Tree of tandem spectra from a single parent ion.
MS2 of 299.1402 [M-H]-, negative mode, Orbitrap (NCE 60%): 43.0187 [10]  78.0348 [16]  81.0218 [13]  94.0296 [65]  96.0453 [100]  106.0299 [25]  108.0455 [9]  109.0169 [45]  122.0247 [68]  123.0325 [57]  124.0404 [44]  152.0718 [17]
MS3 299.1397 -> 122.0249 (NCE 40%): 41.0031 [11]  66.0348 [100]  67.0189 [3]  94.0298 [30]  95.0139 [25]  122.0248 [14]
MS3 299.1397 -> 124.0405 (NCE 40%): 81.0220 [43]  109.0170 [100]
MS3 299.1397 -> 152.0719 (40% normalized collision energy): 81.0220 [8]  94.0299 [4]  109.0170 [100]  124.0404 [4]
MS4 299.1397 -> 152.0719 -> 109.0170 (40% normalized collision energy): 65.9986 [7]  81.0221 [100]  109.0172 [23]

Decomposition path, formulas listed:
C17H19N2O3- -(C11H15NO)-> C6H4NO2-
C17H19N2O3- -(C11H13NO)-> C6H6NO2-
C17H19N2O3- -(C9H9NO)-> C8H10NO2- -(C3H7)-> C5H3NO2-
FORMULA: C17H20N2O3
SMILES: CCOc1cn(C)c(C(=O)Nc2ccccc2CC)cc1=O
